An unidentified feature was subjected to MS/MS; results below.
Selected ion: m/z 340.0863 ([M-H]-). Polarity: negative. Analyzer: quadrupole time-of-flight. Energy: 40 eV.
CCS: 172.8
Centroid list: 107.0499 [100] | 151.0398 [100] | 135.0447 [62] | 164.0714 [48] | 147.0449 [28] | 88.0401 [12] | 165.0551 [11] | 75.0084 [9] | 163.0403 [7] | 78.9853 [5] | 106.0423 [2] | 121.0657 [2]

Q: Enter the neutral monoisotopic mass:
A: 341.0933
Q: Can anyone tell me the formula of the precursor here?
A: C15H18NO6S-
Q: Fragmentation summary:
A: 165.0551 C9H9O3-; 164.0714 C9H10NO2-; 163.0403 C9H7O3-; 151.0398 C8H7O3-; 147.0449 C9H7O2-; 135.0447 C8H7O2-; 107.0499 C7H7O-; 88.0401 C3H6NO2-
Q: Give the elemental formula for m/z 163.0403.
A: C9H7O3-
Q: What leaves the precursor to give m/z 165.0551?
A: C6H9NO3S
Q: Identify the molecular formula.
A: C15H19NO6S
Q: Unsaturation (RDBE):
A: 7
Q: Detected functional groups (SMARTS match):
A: ester; amide; phenol; benzene ring
Q: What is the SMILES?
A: Cc1cccc(C(=O)OCC(=O)N(C)C2CCS(=O)(=O)C2)c1O
Q: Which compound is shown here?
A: [(1,1-dioxo-1lambda6-thiolan-3-yl)(methyl)carbamoyl]methyl 2-hydroxy-3-methylbenzoate
